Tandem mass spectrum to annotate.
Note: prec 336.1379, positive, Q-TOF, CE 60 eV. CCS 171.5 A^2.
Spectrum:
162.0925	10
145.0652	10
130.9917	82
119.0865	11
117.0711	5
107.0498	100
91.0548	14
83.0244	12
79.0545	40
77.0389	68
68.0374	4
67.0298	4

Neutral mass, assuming [M+H]+: 336.1379 - 1.0073 = 335.1306 Da.
56 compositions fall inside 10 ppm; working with C16H21N3O3S (+0.8 ppm; RDBE 8).
MS2 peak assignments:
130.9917 C3H3N2O2S+, loss of C13H19NO
107.0498 C7H7O+, loss of C9H15N3O2S
91.0548 C7H7+, loss of C9H15N3O3S; benzyl/tropylium
79.0545 C6H7+, loss of C10H15N3O3S
77.0389 C6H5+, loss of C10H17N3O3S; phenyl
Suggested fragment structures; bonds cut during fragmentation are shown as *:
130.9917 *n1cc(S(*)(=O)=O)cn1
107.0498 *Cc1ccccc1O*
91.0548 *Cc1ccccc1*
79.0545 *c1ccccc1*
We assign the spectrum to 2-methyl-4-{[1-(propan-2-yl)-1H-pyrazol-4-yl]sulfonyl}-2,3,4,5-tetrahydro-1,4-benzoxazepine, formula C16H21N3O3S, SMILES CC1CN(S(=O)(=O)c2cnn(C(C)C)c2)Cc2ccccc2O1.
